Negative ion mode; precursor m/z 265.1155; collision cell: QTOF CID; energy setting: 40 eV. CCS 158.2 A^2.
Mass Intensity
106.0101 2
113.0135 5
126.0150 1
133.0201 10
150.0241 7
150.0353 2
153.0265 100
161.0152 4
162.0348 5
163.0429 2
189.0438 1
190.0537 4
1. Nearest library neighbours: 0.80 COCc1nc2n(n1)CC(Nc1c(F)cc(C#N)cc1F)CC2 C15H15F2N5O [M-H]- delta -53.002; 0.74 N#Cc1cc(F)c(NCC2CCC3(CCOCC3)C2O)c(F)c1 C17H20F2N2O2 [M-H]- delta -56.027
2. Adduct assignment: [M-H]-
3. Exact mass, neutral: 266.1231
4. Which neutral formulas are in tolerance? C14H16F2N2O (-1.1 ppm), C9H22N4OS2 (-2.7 ppm), C12H24ClO2P (+9.5 ppm), C12H18N4OS (+9.9 ppm); 18 CHNOPSFCl formulas within 10 ppm
5. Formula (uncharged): C14H16F2N2O
6. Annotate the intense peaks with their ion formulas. 153.0265 C7H3F2N2-; 133.0201 C7H2FN2-; 113.0135 C7HN2-
7. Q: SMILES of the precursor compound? CC1(CO)CCCC1Nc1c(F)cc(C#N)cc1F
